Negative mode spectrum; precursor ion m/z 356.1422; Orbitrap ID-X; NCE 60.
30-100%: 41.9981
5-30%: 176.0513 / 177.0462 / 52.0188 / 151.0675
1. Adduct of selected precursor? [M-H]-
2. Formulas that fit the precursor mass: C14H23F4N3OS (-0.9 ppm), C13H26Cl2FN5O (-1.0 ppm), C19H20FN3O3 (+1.7 ppm), C11H27N5O4S2 (-2.7 ppm); 35 CHNOPSFCl formulas within 5 ppm
3. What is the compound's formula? C19H20FN3O3
4. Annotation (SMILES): COc1ccccc1CNC(=O)NC1CC(=O)N(c2cccc(F)c2)C1
